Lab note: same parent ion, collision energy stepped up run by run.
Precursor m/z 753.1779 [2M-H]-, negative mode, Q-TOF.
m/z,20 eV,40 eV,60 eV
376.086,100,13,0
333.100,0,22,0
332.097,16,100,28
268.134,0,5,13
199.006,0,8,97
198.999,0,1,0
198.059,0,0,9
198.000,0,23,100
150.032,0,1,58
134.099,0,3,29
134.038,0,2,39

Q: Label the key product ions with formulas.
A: 376.086 C18H18NO6S-, 332.097 C17H18NO4S-, 199.006 C8H7O4S-, 150.032 C8H6O3-, 134.099 C9H12N-, 134.038 C8H6O2-
Q: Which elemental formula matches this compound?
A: C18H19NO6S
Q: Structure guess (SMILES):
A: Cc1cc(C)cc(N(C)S(=O)(=O)c2cc3c(c(C(=O)O)c2)OCCO3)c1
Q: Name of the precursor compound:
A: 7-[(3,5-dimethylphenyl)(methyl)sulfamoyl]-2,3-dihydro-1,4-benzodioxine-5-carboxylic acid
